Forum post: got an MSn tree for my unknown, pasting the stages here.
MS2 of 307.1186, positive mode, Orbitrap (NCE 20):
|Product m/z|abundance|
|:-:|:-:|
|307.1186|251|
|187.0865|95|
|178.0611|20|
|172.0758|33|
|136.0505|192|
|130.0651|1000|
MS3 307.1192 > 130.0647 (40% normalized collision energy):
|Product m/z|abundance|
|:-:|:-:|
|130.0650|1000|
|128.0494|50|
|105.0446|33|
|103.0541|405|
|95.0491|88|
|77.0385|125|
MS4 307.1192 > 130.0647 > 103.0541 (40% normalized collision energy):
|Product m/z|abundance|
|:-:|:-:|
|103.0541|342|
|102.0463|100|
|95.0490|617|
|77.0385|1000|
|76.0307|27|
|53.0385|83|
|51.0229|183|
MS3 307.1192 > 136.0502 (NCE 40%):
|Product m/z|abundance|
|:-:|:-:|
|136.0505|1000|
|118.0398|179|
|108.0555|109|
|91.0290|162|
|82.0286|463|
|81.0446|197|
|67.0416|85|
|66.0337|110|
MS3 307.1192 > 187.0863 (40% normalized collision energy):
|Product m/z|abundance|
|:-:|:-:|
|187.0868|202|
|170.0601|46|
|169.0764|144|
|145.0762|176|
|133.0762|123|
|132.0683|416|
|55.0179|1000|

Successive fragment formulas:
C17H15N4O2+ -(C8H7N3O2)-> C9H8N+ -(CHN)-> C8H7+
C17H15N4O2+ -(C11H9NO)-> C6H6N3O+
So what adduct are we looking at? [M+H]+. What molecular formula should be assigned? C17H14N4O2. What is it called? 5-{5-[2-(1H-INDOL-3-YL)ETHYL]-1,2,4-OXADIAZOL-3-YL}-1,2-DIHYDROPYRIDIN-2-ONE. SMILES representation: O=c1ccc(-c2noc(CCc3c[nH]c4ccccc34)n2)c[nH]1.
